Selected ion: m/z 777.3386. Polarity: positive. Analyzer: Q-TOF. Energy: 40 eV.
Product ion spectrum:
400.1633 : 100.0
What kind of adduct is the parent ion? [2M+Na]+
Candidate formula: C22H23N3O3
Can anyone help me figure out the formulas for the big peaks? 400.1633 C22H23N3NaO3+
